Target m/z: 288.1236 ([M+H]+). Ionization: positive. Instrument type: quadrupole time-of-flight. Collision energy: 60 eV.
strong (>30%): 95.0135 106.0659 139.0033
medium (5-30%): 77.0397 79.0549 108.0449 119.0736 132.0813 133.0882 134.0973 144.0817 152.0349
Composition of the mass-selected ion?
C16H18NO4+
Interpreted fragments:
152.0349 C7H6NO3+, 139.0033 C6H3O4+, 106.0659 C7H8N+, 95.0135 C5H3O2+, 77.0397 C6H5+
Which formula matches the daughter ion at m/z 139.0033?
C6H3O4+
Do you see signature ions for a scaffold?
77.0397 = phenyl
Top-ranked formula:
C16H17NO4
List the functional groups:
carboxylic acid; amide; benzene ring; furan
Putative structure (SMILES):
CC(C)c1ccc(N(C)C(=O)c2ccc(C(=O)O)o2)cc1
What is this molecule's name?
5-{methyl[4-(propan-2-yl)phenyl]carbamoyl}furan-2-carboxylic acid
